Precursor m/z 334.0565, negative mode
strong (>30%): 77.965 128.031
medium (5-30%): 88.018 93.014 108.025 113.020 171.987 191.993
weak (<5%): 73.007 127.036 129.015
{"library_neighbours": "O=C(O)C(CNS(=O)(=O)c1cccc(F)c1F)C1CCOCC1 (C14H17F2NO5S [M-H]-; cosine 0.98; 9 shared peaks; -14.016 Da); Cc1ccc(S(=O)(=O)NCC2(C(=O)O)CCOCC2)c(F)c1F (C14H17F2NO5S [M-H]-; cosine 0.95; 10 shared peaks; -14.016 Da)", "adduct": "[M-H]-", "neutral_mass": "335.0639", "formula": "C13H15F2NO5S", "fragments": "113.020 C6H3F2-, 93.014 C6H2F-, 77.965 NO2S-", "smiles": "C(=O)(O)CC1(NS(=O)(=O)c2cc(F)ccc2F)CCOCC1", "instrument": "Bruker timsTOF Pro 2", "collision_energy": "60 eV", "ccs": "175.6"}
